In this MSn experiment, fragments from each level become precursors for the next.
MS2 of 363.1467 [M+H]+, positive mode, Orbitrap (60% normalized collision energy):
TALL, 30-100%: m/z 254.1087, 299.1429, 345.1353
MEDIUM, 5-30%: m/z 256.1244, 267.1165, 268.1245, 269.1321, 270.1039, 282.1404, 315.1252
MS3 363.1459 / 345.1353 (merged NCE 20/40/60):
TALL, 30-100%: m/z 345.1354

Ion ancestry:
C17H20FN4O4+, minus H2O gives C17H18FN4O3+
1. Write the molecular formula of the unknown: C17H19FN4O4
2. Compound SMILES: CC(C)(O)c1ncc(-c2cc([N+](=O)[O-])c(N)c(C3CCCO3)c2F)cn1
